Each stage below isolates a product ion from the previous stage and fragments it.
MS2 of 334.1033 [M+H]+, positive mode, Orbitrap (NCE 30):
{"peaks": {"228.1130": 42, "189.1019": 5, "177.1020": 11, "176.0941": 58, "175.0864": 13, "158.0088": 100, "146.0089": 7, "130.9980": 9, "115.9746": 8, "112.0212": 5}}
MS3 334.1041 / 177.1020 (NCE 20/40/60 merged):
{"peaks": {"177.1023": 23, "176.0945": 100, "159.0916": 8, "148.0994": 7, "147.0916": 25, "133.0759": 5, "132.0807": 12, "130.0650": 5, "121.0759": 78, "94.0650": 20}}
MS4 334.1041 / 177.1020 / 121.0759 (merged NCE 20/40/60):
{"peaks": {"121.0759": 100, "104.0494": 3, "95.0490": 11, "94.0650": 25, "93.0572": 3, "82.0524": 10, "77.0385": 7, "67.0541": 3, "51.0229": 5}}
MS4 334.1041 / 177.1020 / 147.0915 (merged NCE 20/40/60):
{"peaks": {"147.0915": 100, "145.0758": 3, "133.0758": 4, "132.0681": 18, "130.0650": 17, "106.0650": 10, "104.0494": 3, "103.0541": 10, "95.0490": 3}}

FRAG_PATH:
C16H20N3OS2+, minus C6H7NS2 gives C10H13N2O+, minus C3H4O gives C7H9N2+
C16H20N3OS2+, minus C6H7NS2 gives C10H13N2O+, minus CH2O gives C9H11N2+
Molecular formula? C16H19N3OS2
Proposed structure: CSCc1cnc(CNc2ccc3c(c2)CCCC(=O)N3)s1
